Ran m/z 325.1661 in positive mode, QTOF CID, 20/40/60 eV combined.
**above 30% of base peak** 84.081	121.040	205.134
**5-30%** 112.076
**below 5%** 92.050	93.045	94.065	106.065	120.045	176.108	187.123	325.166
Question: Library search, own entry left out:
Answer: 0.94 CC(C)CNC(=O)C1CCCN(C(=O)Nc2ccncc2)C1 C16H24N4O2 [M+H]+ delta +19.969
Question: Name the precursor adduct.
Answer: [M+H]+
Question: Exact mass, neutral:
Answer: 324.1586
Question: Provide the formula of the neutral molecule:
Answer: C18H20N4O2
Question: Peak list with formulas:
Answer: 205.134 C12H17N2O+; 187.123 C12H15N2+; 176.108 C11H14NO+; 121.040 C6H5N2O+; 120.045 C7H6NO+; 112.076 C6H10NO+; 84.081 C5H10N+
Question: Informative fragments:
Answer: 84.081 = tetrahydropyridinium (piperidine type)
Question: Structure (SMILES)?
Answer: c1cccc(NC(=O)C2CCCN(C(=O)Nc3ccncc3)C2)c1
